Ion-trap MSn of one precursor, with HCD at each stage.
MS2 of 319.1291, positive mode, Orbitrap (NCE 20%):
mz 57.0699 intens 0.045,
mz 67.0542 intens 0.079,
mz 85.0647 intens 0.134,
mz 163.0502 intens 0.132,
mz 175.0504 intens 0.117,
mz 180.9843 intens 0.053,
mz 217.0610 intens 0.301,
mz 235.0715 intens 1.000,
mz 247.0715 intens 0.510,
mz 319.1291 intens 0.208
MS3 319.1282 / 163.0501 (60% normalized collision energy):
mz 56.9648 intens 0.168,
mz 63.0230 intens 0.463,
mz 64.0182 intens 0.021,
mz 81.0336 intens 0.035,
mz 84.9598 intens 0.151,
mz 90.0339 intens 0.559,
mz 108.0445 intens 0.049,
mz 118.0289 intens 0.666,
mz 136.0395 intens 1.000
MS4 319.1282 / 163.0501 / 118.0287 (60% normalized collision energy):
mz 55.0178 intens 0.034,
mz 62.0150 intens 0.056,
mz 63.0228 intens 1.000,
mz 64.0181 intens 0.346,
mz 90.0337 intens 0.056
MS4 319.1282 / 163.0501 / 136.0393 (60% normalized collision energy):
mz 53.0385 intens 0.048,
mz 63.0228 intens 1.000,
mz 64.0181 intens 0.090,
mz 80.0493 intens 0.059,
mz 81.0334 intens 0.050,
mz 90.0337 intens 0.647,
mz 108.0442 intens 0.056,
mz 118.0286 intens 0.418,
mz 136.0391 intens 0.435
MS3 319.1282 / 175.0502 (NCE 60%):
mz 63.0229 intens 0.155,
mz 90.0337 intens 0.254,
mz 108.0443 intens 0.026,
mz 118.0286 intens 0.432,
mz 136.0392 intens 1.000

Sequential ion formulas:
C16H19N2O5+, minus C8H12O3 gives C8H7N2O2+, minus CH3NO gives C7H4NO+
C16H19N2O5+, minus C8H12O3 gives C8H7N2O2+, minus CHN gives C7H6NO2+
C16H19N2O5+, minus C7H12O3 gives C9H7N2O2+
Which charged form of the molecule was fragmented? [M+H]+. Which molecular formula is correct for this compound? C16H18N2O5. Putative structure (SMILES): O=C(O)CCN(C(=O)c1nccc2occc12)C1CCOCC1.
